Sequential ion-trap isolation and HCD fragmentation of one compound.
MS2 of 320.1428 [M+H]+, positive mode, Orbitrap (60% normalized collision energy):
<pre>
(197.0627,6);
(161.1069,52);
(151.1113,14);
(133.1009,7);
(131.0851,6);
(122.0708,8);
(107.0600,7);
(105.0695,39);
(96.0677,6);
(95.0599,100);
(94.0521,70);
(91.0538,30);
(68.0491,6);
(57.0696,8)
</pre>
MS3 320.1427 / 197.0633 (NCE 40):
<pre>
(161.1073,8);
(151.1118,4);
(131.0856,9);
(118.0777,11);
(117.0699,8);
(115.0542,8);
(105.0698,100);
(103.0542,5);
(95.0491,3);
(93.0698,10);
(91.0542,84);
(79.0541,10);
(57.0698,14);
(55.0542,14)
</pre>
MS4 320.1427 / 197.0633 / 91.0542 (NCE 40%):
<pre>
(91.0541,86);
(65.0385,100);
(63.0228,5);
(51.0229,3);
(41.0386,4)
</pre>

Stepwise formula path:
C16H22N3O2S+, minus C6H9N3 gives C10H13O2S+
{"formula": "C16H21N3O2S", "smiles": "CC(C)(C)c1ccc(S(=O)(=O)N2CCc3nc[nH]c3C2)cc1"}
